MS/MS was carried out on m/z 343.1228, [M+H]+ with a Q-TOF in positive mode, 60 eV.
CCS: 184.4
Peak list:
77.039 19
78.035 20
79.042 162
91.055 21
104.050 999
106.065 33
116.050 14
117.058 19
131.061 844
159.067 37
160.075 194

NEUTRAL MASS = 342.1150
PRECURSOR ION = C17H19N4O2S+
DIAGNOSTIC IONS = 91.055 = benzyl/tropylium
FORMULA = C17H18N4O2S
SMILES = CC(CS(=O)(=O)Nc1cc(-c2ccncc2)n[nH]1)c1ccccc1
